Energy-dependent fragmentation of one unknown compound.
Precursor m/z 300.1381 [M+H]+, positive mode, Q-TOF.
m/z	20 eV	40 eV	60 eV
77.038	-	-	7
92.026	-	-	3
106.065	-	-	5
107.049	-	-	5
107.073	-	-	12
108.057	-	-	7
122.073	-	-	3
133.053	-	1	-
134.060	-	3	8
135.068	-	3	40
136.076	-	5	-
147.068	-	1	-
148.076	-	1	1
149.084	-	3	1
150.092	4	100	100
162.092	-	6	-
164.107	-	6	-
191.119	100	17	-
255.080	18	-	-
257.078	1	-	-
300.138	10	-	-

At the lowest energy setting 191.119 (C11H15N2O+) is the base peak; at the highest, 150.092 (C9H12NO+) is.
{"fragments": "255.080 C11H15N2O3S+, 191.119 C11H15N2O+, 150.092 C9H12NO+, 135.068 C8H9NO+, 107.073 C7H9N+", "formula": "C13H21N3O3S", "smiles": "S(=O)(=O)(N(C)C)N1CCN(c2cccc(OC)c2)CC1"}
